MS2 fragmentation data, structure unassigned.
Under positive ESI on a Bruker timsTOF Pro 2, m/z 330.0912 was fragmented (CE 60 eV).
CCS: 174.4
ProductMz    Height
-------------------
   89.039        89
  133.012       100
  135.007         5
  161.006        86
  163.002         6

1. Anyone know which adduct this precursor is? [M+H]+
2. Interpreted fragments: 161.006 C9H5OS+; 133.012 C8H5S+
3. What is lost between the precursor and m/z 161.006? C7H11N3O2
4. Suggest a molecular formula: C16H15N3O3S
5. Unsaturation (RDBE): 11
6. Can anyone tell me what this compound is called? (3R,5R)-1-(1-benzothiophene-2-carbonyl)-5-(3-methyl-1,2,4-oxadiazol-5-yl)pyrrolidin-3-ol
7. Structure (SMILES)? Cc1noc(C2CC(O)CN2C(=O)c2cc3ccccc3s2)n1
